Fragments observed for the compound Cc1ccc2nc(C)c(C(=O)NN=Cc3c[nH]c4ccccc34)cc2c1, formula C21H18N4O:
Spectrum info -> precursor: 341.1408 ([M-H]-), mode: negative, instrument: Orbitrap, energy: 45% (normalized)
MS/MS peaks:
LARGE, over 30% | 141.0450,143.0606
MEDIUM, 5 to 30% | 41.9980,116.0499
